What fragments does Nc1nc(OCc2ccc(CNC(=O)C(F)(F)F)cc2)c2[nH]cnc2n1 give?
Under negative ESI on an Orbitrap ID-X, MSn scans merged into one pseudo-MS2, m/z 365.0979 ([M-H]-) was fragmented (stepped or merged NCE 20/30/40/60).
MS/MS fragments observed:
m/z	abundance
66.0096	0.109
106.0283	0.717
133.0155	0.193
149.0342	1.000
150.0421	0.178
295.0939	0.205
322.0909	0.114
365.0965	0.314
